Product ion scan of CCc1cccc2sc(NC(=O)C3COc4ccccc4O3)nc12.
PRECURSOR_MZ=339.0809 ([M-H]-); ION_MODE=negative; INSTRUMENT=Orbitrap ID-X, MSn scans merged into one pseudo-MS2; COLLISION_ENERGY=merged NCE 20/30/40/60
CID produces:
<mz>41.0031 65.0396 93.0345 108.0217 121.0293 149.0235 177.0489 339.0797</mz>
<h>0.11 0.11 0.95 0.09 0.43 0.24 1.00 0.46</h>
<label>"C2HO-" "C5H5-" "C6H5O-" "C6H4O2-" "C7H5O2-" "C8H5O3-" "C9H9N2S-" "C18H15N2O3S-"</label>
